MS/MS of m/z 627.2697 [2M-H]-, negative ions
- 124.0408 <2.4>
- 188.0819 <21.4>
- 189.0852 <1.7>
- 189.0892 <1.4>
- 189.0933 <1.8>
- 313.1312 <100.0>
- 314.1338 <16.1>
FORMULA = C16H18N4O3
SMILES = c1coc(CC(=O)NCc2c(C)nc3c(c2C)c(=O)[nH]n3C)c1
NAME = 2-(furan-2-yl)-N-({1,4,6-trimethyl-3-oxo-1H,2H,3H-pyrazolo[3,4-b]pyridin-5-yl}methyl)acetamide
INSTRUMENT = Bruker timsTOF Pro 2
COLLISION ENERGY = 20/40/60 eV combined
CCS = 239.7
